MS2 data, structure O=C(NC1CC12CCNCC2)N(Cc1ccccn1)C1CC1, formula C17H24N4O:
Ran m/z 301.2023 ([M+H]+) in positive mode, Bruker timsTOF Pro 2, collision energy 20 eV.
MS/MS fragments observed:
mz,intensity,formula
149.1079,96,C9H13N2+
153.1029,26,C8H13N2O+
175.0875,6,C10H11N2O+
301.2028,100,C17H25N4O+
